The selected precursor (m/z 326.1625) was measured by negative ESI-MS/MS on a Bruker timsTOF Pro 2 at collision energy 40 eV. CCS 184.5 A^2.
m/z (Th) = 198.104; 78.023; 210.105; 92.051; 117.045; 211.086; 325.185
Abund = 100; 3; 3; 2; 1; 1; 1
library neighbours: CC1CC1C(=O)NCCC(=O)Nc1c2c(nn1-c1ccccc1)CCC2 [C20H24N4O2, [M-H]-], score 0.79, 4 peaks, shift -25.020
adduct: [M-H]-
formula: C17H21N5O2
precursor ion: C17H20N5O2-
fragments: 198.104 C12H12N3-
smiles: CN(C)C(=O)CNC(=O)Nc1c2c(nn1-c1ccccc1)CCC2
